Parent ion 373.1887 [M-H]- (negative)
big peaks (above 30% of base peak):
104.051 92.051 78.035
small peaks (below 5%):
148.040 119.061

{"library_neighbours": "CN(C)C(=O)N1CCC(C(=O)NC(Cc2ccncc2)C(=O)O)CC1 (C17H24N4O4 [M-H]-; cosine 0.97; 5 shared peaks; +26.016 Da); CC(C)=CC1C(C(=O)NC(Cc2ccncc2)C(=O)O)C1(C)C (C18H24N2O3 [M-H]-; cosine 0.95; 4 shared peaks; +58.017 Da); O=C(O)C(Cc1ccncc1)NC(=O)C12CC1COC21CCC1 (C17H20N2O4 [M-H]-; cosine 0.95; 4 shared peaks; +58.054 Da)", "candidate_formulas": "C11H28ClFN8O3 (+0.8 ppm), C19H26N4O4 (+1.5 ppm), C11H31ClN8O2S (-5.2 ppm), C16H32F2O5S (+5.7 ppm), C14H24F2N8O2 (-8.2 ppm); 62 CHNOPSFCl formulas within 10 ppm", "formula": "C19H26N4O4", "groups": "carboxylic acid; amide; urea; pyridine; piperidine; pyrrolidine", "smiles": "O=C(NC(Cc1ccncc1)C(=O)O)C1CCN(C(=O)N2CCCC2)CC1", "instrument": "Bruker timsTOF Pro 2", "collision_energy": "60 eV", "ccs": "197.7"}
